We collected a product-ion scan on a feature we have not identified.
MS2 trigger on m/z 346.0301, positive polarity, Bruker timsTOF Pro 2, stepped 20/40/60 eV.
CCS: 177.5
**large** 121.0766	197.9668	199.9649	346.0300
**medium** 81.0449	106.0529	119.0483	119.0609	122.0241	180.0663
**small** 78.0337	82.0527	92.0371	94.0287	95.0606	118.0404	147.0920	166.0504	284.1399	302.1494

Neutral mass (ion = [M+H]+): 346.0301 - 1.0073 = 345.0228 Da.
Allowing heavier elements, C14H12BrN5O fits at +0.9 ppm (RDBE 11).
Annotated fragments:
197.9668 C6H5BrN3+, loss of C8H8N2O
121.0766 C7H9N2+, loss of C7H4BrN3O
119.0609 C7H7N2+, loss of C7H6BrN3O
106.0529 C6H6N2+, loss of C8H7BrN3O
81.0449 C4H5N2+, loss of C10H8BrN3O
Rough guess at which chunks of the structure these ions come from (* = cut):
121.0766 *C1CCCc2nccn21
119.0609 *C1CCCc2nccn21
106.0529 *CCCc1nccn1*
81.0449 *Cc1nccn1*
Formula C14H12BrN5O - structure Brc1cncc(-c2noc(C3CCCc4nccn43)n2)c1.
